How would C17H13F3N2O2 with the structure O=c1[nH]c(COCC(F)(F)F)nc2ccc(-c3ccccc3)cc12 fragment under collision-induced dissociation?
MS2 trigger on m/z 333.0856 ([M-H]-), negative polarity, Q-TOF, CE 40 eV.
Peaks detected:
strong (>30%): 235.0873 234.0802 245.0720 249.0661
medium (5-30%): 273.0660 238.0669
weak (<5%): 193.0772 217.0768 233.0709
Ion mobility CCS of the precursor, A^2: 188.5
